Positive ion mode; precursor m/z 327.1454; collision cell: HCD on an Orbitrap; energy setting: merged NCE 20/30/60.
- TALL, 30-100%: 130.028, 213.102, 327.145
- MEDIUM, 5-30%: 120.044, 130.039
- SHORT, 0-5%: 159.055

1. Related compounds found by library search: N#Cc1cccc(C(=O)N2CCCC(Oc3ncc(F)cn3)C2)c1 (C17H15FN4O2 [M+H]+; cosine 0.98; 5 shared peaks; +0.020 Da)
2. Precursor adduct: [M+H]+
3. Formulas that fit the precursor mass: C17H18N4O3 (+0.7 ppm), C10H18N10OS (-1.4 ppm), C17H26O2S2 (+2.2 ppm), C14H25ClF2N2S (-4.2 ppm); 24 CHNOPSFCl formulas within 5 ppm
4. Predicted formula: C17H18N4O3
5. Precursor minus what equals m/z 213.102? C4H6N2O2
6. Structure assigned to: 4-{3-[(3-METHYL-1,2,4-OXADIAZOL-5-YL)METHOXY]PIPERIDINE-1-CARBONYL}BENZONITRILE
7. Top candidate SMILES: C1CC(OCc2nc(C)no2)CN(C(=O)c2ccc(C#N)cc2)C1
